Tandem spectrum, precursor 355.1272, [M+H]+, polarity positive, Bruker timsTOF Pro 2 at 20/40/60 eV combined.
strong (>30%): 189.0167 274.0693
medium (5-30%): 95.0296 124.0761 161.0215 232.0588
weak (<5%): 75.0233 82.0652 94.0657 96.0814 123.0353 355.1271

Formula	C17H17F3N2O3
Fragments	274.0693 C12H11F3NO3+, 189.0167 C8H4F3O2+, 161.0215 C7H4F3O+
Smiles	Cn1cccc1C1COCCN1C(=O)c1cccc(OC(F)(F)F)c1
